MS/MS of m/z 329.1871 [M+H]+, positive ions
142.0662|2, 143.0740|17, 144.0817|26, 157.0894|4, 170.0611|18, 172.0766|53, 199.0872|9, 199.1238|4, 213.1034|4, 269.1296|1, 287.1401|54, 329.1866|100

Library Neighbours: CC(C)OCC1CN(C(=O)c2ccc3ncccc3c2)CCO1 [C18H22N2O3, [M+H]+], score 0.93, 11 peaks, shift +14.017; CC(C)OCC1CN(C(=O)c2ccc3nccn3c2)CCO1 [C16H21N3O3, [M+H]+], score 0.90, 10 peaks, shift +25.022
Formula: C19H24N2O3
Precursor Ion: C19H25N2O3+
Fragments: 287.1401 C16H19N2O3+; 172.0766 C11H10NO+; 170.0611 C11H8NO+; 144.0817 C10H10N+; 143.0740 C10H9N+
Groups: amide, benzene ring, pyridine, morpholine
Name: 2-methyl-6-{2-[(propan-2-yloxy)methyl]morpholine-4-carbonyl}quinoline
Smiles: Cc1ccc2cc(C(=O)N3CCOC(COC(C)C)C3)ccc2n1
Instrument: Bruker timsTOF Pro 2
Collision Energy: 40 eV
